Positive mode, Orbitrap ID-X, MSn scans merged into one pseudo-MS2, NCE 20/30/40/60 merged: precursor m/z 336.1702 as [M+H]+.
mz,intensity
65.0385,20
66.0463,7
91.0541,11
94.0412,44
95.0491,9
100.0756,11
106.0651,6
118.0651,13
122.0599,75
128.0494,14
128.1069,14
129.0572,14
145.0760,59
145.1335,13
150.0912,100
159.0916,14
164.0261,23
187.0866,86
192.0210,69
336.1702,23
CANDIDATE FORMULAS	C15H22ClN7 (+1.2 ppm), C20H21N3O2 (-1.4 ppm), C13H18FN9O (+3.2 ppm), C13H21N9S (-3.4 ppm); 18 CHNOPSFCl formulas within 5 ppm
FORMULA	C20H21N3O2
GROUPS	lactam; benzene ring; imidazole
SMILES	c1(N2CC(c3nc4ccc(C)cc4[nH]3)CC2=O)ccc(OCC)cc1
